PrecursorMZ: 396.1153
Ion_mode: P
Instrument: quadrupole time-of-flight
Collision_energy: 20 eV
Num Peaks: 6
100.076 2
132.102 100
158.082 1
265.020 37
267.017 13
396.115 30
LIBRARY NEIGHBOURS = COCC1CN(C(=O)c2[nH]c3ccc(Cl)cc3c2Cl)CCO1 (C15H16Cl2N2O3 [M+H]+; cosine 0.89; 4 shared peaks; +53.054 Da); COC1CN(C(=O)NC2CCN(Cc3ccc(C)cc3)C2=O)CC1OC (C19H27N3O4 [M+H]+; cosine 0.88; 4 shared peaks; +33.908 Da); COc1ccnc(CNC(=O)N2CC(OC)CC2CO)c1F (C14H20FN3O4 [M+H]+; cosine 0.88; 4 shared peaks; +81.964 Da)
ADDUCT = [M+H]+
NEUTRAL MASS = 395.1070
CANDIDATE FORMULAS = C13H19F2N5O5S (+1.3 ppm), C18H22ClN3O3S (+2.5 ppm), C19H15ClFN7 (+4.7 ppm); 165 CHNOPSFCl formulas within 10 ppm
FORMULA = C18H22ClN3O3S
FRAGMENTS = 265.020 C12H10ClN2OS+, 132.102 C6H14NO2+
SMILES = COCC1CN(C(=O)Nc2ncc(Cc3ccc(C)c(Cl)c3)s2)CCO1
